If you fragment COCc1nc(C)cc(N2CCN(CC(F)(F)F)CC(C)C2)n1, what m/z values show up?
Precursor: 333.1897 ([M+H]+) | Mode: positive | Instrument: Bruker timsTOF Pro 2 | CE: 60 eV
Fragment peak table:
strong (>30%): 80.0503 92.0312 93.0452 107.0609 110.0216 112.0374 126.0531 148.0874
CCS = 171.9
